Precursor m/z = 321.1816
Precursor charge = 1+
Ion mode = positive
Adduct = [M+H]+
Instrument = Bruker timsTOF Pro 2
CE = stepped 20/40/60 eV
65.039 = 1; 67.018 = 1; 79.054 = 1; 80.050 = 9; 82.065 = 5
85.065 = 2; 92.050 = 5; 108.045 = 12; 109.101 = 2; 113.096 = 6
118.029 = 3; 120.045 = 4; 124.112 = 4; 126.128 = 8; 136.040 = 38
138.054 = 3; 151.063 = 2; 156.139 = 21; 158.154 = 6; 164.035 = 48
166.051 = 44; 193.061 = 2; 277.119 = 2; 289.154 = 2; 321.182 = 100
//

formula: C17H24N2O4
name: 5-[2-(methoxymethyl)-2-propylpyrrolidine-1-carbonyl]-6-methylpyridine-3-carboxylic acid
smiles: CCCC1(COC)CCCN1C(=O)c1cc(C(=O)O)cnc1C
